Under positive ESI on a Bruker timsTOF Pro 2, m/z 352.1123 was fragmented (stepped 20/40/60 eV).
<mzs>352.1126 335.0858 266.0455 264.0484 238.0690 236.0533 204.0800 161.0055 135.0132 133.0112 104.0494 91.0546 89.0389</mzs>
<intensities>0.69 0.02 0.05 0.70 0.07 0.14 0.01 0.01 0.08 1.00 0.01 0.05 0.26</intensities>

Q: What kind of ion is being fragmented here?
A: [M+H]+
Q: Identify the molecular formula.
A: C19H17N3O2S
Q: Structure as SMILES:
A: CN(CC(N)=O)C(=O)c1sc(-c2ccccc2)nc1-c1ccccc1
